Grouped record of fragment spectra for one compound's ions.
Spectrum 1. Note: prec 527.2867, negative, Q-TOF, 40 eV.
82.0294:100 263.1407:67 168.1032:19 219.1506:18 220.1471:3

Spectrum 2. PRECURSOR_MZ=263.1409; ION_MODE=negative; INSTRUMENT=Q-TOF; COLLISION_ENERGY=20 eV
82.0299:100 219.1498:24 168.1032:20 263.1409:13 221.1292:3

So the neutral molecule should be 264.1470 from 527.2867 as [2M-H]-; 264.1482 from 263.1409 as [M-H]-.
1. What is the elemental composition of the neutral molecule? C14H20N2O3
2. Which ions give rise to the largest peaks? from the [M-H]- precursor, 219.1498 C13H19N2O-; 168.1032 C9H14NO2-; 82.0299 C4H4NO-
3. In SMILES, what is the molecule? Cc1cc(CN2C(C(=O)O)CC3CCCCC32)no1
